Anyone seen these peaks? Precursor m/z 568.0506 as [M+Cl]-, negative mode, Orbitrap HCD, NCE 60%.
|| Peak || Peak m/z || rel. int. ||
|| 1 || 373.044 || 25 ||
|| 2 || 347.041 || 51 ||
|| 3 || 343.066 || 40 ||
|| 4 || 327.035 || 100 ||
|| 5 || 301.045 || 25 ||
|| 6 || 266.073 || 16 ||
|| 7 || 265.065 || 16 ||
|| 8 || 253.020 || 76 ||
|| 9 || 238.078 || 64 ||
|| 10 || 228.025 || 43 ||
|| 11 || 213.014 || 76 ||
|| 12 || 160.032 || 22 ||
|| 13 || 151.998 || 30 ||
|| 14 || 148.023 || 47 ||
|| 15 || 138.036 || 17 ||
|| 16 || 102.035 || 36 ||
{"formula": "C23H15F8N3OS", "precursor_ion": "C23H15ClF8N3OS-"}
